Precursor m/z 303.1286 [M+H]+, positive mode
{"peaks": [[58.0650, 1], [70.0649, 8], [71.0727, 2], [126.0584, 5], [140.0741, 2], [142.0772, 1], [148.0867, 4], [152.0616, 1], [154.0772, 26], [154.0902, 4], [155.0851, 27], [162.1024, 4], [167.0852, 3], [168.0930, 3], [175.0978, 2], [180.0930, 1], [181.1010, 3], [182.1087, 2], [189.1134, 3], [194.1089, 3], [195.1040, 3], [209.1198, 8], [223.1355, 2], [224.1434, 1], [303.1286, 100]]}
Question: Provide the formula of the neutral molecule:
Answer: C12H19FN4O2S
Question: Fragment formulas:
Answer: 209.1198 C10H14FN4+; 162.1024 C9H12N3+; 154.0772 C7H9FN3+; 148.0867 C8H10N3+; 70.0649 C4H8N+
Question: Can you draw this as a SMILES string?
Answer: CCc1ncnc(N2CCC(N(C)S(C)(=O)=O)C2)c1F
Question: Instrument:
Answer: Orbitrap ID-X
Question: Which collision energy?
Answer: merged NCE 20/45/60
